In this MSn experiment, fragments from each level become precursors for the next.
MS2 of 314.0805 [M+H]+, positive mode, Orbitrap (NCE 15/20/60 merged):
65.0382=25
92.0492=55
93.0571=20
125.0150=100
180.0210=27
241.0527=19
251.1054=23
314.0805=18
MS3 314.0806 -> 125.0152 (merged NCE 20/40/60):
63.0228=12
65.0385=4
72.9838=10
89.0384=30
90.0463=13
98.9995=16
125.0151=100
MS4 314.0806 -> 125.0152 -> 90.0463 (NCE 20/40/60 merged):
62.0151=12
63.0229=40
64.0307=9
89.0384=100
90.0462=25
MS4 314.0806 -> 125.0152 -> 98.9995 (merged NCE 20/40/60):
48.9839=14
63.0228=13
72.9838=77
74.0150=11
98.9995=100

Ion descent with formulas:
C15H13ClN5O+ -(C8H7N5O)-> C7H6Cl+ -(Cl)-> C7H6+
C15H13ClN5O+ -(C8H7N5O)-> C7H6Cl+ -(C2H2)-> C5H4Cl+
Write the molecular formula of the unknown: C15H12ClN5O. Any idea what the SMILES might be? O=C(NCc1ccccc1Cl)c1nnn(-c2ccccc2)n1.
